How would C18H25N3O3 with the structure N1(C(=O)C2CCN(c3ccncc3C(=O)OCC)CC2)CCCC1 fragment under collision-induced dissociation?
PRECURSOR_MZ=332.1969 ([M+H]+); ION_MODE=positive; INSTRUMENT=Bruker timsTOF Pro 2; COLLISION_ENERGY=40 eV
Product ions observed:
98.0605/7
161.1083/12
166.1234/42
187.0872/10
189.1029/28
260.1765/100
304.1656/7
332.1971/20
CCS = 182.6
